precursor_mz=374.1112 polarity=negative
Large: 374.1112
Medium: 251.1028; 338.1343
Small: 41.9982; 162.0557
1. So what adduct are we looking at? [M+Cl]-
2. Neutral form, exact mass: 339.1430
3. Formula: C15H21N3O6
4. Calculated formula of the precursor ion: C15H21ClN3O6-
5. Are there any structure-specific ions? 41.9982 = cyanate
6. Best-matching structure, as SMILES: O=C(NCCO)c1cc(C(=O)NCCO)cc(C(=O)NCCO)c1
7. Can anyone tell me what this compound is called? LM 22A4
8. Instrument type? Orbitrap ID-X, MSn scans merged into one pseudo-MS2
9. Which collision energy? NCE 20/30/40/60 merged
